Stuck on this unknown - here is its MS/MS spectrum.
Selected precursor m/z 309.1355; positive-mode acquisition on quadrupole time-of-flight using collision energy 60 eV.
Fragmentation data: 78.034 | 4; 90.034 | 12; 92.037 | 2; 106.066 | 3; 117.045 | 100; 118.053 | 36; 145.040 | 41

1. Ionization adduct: [M+H]+
2. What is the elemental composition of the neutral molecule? C17H16N4O2
3. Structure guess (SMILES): c1cn2cc(C(=O)Nc3ccc(CNC(C)=O)cc3)ccc2n1
